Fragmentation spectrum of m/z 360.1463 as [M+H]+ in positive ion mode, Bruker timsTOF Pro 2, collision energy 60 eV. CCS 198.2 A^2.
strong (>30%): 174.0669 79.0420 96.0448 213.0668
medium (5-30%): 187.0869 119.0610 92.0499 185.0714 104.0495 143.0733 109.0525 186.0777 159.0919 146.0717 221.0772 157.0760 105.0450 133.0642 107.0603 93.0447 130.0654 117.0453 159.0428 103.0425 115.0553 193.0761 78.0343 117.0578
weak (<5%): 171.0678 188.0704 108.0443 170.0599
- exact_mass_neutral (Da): 359.1382
- formula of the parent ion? C20H18N5O2+
- For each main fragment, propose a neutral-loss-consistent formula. 174.0669 C9H8N3O+, 96.0448 C5H6NO+, 79.0420 C5H5N+
- State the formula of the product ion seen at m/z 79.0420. C5H5N+
- m/z 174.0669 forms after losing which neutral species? C11H10N2O
- What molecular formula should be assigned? C20H17N5O2
- Count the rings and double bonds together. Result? 15
- What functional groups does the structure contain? amide, benzene ring, pyridine, pyrazole
- Predicted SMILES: Cn1ncc(C(=O)Nc2ccc(Oc3ccncc3)cc2)c1-n1cccc1
